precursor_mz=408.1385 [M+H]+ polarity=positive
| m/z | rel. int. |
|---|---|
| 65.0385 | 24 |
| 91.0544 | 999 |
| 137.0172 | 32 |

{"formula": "C22H21N3O3S", "precursor_ion": "C22H22N3O3S+", "fragments": "137.0172 C6H5N2S+; 91.0544 C7H7+", "diagnostic_ions": "91.0544 = benzyl/tropylium", "smiles": "COc1cc(CNC(=O)Cc2cn3ccsc3n2)ccc1OCc1ccccc1", "name": "N-{[4-(benzyloxy)-3-methoxyphenyl]methyl}-2-{imidazo[2,1-b][1,3]thiazol-6-yl}acetamide", "instrument": "Bruker timsTOF Pro 2", "collision_energy": "60 eV", "ccs": "204.0"}
